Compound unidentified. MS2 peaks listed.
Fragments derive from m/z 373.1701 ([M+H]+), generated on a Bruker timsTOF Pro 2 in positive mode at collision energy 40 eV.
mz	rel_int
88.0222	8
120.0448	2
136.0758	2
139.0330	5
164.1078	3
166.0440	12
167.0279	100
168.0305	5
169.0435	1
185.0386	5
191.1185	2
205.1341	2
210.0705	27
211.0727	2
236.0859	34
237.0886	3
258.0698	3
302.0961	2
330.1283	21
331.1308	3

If [M+H]+ is correct, the neutral compound is 373.1701 - 1.0073 = 372.1628 Da.
Only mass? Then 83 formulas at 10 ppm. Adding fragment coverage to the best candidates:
C16H25FN4O3S -0.9 ppm, 96%
C19H24N4O2S +2.2 ppm, 99%
C17H26FN2O4P +3.8 ppm, 95%
With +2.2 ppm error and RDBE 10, C19H24N4O2S fits the fragments better than the alternatives.
Fragment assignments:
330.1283 C17H20N3O2S+, loss of C2H5N
258.0698 C13H12N3OS+, loss of C6H13NO
236.0859 C11H14N3OS+, loss of C8H11NO
210.0705 C9H12N3OS+, loss of C10H13NO
167.0279 C7H7N2OS+, loss of C12H18N2O
166.0440 C7H8N3S+, loss of C12H17NO2
139.0330 C6H7N2S+, loss of C13H18N2O2
Annotation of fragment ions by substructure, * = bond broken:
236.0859 *CCN(CC*)C(=O)c1csc(NC2CC2)n1
167.0279 *C(=O)c1csc(NC2CC2)n1
139.0330 *c1csc(NC2CC2)n1
Answer: C19H24N4O2S, CCOc1ccccc1N1CCN(C(=O)c2csc(NC3CC3)n2)CC1
